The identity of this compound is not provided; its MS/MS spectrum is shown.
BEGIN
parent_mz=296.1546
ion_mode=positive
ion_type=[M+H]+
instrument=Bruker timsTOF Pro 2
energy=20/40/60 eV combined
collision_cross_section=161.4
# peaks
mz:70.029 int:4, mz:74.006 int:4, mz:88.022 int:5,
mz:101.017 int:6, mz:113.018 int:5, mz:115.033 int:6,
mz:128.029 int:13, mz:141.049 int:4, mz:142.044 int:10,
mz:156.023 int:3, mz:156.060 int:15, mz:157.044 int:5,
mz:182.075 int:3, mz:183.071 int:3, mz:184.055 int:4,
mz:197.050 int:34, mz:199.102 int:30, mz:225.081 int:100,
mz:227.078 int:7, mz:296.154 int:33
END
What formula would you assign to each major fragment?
225.081 C9H13N4OS+; 199.102 C8H15N4S+; 197.050 C7H9N4OS+; 156.060 C6H10N3S+; 128.029 C4H6N3S+
Seeing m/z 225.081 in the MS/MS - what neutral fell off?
C4H9N
Write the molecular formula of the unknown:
C13H21N5OS
Does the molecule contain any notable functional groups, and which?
aniline nitrogen; urea
Structure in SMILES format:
N(C(=O)N1CCCN(c2nc(C)ns2)CC1)C1CC1C
